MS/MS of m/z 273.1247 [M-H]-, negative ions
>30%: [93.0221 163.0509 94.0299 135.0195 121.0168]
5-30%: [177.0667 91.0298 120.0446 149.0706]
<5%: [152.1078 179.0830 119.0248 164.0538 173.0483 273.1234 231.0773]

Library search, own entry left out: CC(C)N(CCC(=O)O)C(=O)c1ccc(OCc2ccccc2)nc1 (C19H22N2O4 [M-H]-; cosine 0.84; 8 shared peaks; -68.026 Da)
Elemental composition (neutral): C15H18N2O3
What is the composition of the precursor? C15H17N2O3-
Product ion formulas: 163.0509 C8H7N2O2-; 94.0299 C5H4NO-; 93.0221 C5H3NO-
Top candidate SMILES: Cc1ccc(CN(C(=O)c2ccc(O)nc2)C(C)C)o1
Substance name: 6-hydroxy-N-[(5-methylfuran-2-yl)methyl]-N-(propan-2-yl)pyridine-3-carboxamide
Instrument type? Bruker timsTOF Pro 2
Collision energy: 40 eV
CCS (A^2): 173.4
